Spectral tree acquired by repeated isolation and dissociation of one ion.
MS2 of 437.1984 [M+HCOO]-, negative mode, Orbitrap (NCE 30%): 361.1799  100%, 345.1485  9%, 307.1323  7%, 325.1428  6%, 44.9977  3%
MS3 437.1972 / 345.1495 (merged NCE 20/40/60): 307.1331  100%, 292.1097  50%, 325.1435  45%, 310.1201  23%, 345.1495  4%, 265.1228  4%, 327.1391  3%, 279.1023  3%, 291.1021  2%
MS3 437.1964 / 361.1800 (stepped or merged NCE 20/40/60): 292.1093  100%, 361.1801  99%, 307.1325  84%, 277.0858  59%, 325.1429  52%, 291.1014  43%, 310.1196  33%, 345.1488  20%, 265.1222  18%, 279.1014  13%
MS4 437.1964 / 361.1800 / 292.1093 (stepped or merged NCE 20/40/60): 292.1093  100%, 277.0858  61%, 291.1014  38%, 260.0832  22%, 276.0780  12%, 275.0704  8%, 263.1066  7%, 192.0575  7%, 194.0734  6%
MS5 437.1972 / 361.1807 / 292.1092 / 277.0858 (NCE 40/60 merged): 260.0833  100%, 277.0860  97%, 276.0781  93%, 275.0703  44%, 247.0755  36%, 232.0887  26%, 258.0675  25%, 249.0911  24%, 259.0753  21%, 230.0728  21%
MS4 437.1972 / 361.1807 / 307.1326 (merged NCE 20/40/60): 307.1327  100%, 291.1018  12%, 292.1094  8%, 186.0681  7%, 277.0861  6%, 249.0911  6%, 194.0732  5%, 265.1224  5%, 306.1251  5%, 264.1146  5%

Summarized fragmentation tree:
C23H30FO7-, minus C2H4O3 gives C21H26FO4-, minus C2H10FO gives C19H16O3-, minus CH3 gives C18H13O3-
C23H30FO7-, minus C2H4O3 gives C21H26FO4-, minus CH7FO gives C20H19O3-
- Give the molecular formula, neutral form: C22H29FO5
- Candidate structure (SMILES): CC1CC2C3CCC4=CC(=O)C=CC4(C)C3(F)C(O)CC2(C)C1(O)C(=O)CO
